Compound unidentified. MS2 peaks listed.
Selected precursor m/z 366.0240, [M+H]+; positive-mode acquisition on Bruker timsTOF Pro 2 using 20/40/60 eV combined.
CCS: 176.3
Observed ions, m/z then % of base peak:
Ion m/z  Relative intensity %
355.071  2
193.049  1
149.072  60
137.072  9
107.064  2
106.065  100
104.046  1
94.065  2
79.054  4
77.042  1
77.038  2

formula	C15H13BrFN3O2
groups	amide, urea, benzene ring, aryl fluoride, aryl bromide
smiles	NC(=O)Nc1ccc(CNC(=O)c2cc(F)ccc2Br)cc1
